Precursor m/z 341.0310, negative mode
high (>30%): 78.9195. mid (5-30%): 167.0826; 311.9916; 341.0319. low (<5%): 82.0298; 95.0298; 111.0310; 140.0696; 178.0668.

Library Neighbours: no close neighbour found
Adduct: [M-H]-
Formula: C14H16BrFN2O2
Fragments: 311.9916 C12H10BrFN2O2-, 167.0826 C8H11N2O2-, 78.9195 Br-
Diagnostic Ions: 78.9195 = bromide
Groups: amide; lactam; benzene ring; aryl fluoride; aryl bromide
Smiles: CCC(NC(=O)C1CCC(=O)N1)c1cc(F)cc(Br)c1
Instrument: Bruker timsTOF Pro 2
Collision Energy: 40 eV
Ccs: 172.2
